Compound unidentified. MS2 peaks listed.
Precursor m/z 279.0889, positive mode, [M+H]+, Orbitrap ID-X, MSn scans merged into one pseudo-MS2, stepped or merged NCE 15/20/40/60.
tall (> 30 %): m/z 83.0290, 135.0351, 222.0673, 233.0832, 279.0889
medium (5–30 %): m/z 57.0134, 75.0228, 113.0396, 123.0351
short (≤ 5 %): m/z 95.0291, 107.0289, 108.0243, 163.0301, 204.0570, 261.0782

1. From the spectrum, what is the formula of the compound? C12H11FN4O3
2. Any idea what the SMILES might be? n1c(C(=O)NCC(=O)O)nc(C)n1-c1ccc(F)cc1
3. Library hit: 2-{[1-(4-fluorophenyl)-5-methyl-1H-1,2,4-triazol-3-yl]formamido}acetic acid
